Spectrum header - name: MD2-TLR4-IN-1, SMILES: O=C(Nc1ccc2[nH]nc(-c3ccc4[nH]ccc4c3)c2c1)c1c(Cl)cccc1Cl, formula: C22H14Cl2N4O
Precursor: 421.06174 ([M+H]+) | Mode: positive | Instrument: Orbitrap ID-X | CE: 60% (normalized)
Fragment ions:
#Mass	Relative
134.05995	2
172.95566	100
221.09511	18
248.10593	6
250.09782	3
275.09346	2
